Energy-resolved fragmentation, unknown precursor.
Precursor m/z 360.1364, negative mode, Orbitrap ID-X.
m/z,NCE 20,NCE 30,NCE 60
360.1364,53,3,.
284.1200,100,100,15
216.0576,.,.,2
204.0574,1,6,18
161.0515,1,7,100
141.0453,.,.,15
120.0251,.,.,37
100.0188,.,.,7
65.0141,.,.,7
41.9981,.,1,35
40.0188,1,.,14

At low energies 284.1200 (C16H15FN3O-) dominates the spectrum; 161.0515 (C9H6FN2-) does so at high energies.
ADDUCT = [M-H]-
FORMULA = C18H20FN3O4
SMILES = c1cc(-c2cc(C(=O)N3CCC(COC)(C(=O)O)CC3)[nH]n2)ccc1F
